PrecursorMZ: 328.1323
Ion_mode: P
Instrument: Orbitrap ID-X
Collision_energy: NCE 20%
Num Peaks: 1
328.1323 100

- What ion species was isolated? [M+H]+
- Calculate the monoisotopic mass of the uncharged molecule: 327.1251
- Formulas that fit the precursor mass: C17H18ClN5 (-0.2 ppm), C14H21N3O4S (-0.8 ppm), C15H22FN3S2 (+3.4 ppm); 24 CHNOPSFCl formulas within 5 ppm
- Which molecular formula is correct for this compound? C17H18ClN5
